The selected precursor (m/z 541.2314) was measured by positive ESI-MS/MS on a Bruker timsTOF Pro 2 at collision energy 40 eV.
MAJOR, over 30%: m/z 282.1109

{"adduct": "[2M+Na]+", "formula": "C15H17NO3", "fragments": "282.1109 C15H17NNaO3+"}
